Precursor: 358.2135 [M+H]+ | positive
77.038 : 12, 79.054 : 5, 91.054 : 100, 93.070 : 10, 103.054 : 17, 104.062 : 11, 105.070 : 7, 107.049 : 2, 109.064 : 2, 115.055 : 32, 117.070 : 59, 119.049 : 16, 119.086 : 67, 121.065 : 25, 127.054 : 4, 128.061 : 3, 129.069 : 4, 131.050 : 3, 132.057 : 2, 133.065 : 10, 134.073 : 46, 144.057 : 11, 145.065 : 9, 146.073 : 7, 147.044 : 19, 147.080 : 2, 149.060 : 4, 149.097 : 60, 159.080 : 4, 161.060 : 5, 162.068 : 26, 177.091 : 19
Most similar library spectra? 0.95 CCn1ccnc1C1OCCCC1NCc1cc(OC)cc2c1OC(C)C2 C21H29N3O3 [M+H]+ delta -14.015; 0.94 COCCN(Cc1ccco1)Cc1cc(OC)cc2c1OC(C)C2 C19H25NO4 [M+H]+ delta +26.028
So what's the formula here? C20H27N3O3
Which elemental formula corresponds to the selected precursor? C20H28N3O3+
What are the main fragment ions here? 149.097 C10H13O+; 134.073 C7H8N3+; 119.086 C9H11+; 117.070 C9H9+; 91.054 C7H7+
What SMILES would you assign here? CCn1ccnc1C1OCCC1NCc1cc(OC)cc2c1OC(C)C2
Instrument: Bruker timsTOF Pro 2
CE: 60 eV
Collision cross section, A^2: 184.2
